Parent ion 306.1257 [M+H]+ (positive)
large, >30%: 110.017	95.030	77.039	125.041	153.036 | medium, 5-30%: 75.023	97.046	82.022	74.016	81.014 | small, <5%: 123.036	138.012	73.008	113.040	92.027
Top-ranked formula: C15H16FN3O3. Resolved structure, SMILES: COc1cccc(C(=O)N2CCC(c3nc(C)no3)C2)c1F. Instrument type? Bruker timsTOF Pro 2. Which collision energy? 60 eV. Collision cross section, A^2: 168.4.
